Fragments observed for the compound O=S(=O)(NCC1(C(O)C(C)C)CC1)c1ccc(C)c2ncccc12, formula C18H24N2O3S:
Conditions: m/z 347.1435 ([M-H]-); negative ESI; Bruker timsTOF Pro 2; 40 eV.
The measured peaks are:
111.0824 6 C7H11O-
142.0665 38 C10H8N-
157.0771 57
158.0613 5
206.0281 21 C10H8NO2S-
211.1241 5
221.0391 100 C10H9N2O2S-
345.1282 10
347.1445 15 C18H23N2O3S-
Ion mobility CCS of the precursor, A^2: 180.8
